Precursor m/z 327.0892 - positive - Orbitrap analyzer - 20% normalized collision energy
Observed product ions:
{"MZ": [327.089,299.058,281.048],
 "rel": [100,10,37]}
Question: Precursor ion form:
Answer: [M+H]+
Question: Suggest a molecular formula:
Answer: C18H15ClN2O2
Question: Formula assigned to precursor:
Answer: C18H16ClN2O2+
Question: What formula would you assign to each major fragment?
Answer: 299.058 C16H12ClN2O2+, 281.048 C16H10ClN2O+
Question: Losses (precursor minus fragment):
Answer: C2H4 (ethylene) to 299.058, C2H6O (ethanol) to 281.048
Question: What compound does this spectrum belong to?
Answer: ethyl 1-(4-chlorophenyl)-3-phenyl-1H-pyrazole-4-carboxylate
Question: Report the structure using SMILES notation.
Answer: CCOC(=O)c1cn(-c2ccc(Cl)cc2)nc1-c1ccccc1
